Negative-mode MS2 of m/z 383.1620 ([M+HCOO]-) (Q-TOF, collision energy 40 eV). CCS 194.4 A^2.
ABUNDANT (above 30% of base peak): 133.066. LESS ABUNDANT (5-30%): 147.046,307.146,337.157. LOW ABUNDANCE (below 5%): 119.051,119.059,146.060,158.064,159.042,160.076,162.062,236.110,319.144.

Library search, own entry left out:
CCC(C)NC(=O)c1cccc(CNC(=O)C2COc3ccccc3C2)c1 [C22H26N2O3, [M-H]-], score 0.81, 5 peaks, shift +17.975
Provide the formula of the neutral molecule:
C20H22N2O3
What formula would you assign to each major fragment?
337.157 C20H21N2O3-, 307.146 C19H19N2O2-, 147.046 C9H7O2-, 146.060 C9H8NO-, 133.066 C9H9O-
Annotation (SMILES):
C(C)NC(=O)c1cccc(CNC(=O)C2COc3ccccc3C2)c1
